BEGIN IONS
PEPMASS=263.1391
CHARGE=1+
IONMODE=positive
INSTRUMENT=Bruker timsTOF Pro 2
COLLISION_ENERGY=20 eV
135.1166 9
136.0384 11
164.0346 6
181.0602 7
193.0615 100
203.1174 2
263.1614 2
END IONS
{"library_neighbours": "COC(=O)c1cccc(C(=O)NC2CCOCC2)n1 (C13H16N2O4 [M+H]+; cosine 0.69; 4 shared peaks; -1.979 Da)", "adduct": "[M+H-CH3OH]+", "neutral_mass": "294.1580", "formula": "C15H22N2O4", "fragments": "193.0615 C9H9N2O3+, 181.0602 C8H9N2O3+, 164.0346 C8H6NO3+, 136.0384 C7H6NO2+", "groups": "carboxylic acid; amide; methoxy; pyridine", "smiles": "COC(CNC(=O)c1ccc(C(=O)O)c(C)n1)C(C)(C)C"}
